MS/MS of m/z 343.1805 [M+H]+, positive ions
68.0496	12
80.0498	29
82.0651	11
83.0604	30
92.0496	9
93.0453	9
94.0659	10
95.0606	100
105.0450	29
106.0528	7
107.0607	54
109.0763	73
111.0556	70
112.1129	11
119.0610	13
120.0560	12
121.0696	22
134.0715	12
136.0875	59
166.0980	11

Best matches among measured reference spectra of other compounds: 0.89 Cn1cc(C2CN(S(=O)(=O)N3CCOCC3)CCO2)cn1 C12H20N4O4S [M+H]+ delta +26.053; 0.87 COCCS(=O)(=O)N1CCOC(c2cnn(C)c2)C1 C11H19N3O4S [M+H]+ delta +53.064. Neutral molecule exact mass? 342.1726. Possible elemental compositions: C15H26N4O3S (+1.9 ppm), C14H28ClFN2O4 (+3.1 ppm), C20H23FN2O2 (-3.3 ppm), C11H28ClN6O2P (+9.5 ppm); 47 CHNOPSFCl formulas within 10 ppm. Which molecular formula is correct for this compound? C15H26N4O3S. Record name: 4-[(3,5-dimethylpiperidin-1-yl)sulfonyl]-2-(1-methyl-1H-pyrazol-4-yl)morpholine. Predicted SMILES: CC1CC(C)CN(S(=O)(=O)N2CCOC(c3cnn(C)c3)C2)C1. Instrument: Bruker timsTOF Pro 2. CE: 60 eV. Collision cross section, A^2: 182.1.
